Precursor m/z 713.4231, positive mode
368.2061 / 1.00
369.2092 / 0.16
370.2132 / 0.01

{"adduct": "[2M+Na]+", "formula": "C18H27N5O2", "instrument": "Bruker timsTOF Pro 2", "collision_energy": "20 eV", "ccs": "265.9"}
